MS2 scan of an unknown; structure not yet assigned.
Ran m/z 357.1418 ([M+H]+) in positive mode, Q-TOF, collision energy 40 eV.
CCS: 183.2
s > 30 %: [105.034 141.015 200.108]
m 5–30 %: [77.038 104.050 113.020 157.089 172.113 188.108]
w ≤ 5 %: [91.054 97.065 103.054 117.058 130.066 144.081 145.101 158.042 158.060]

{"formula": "C20H18F2N2O2", "smiles": "N(CC(C)(C)c1coc(-c2ccccc2)n1)C(=O)c1cc(F)cc(F)c1"}
